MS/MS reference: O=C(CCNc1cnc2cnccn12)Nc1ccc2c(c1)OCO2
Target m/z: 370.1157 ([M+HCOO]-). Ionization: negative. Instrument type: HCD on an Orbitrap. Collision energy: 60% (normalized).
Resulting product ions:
41.003 / 44 "C2HO-"
44.998 / 5 "CHO2-"
65.998 / 5 "C3NO-"
68.014 / 2 "C3H2NO-"
95.013 / 9
107.037 / 4
108.045 / 15 "C6H6NO-"
134.024 / 7
136.040 / 100
152.034 / 5
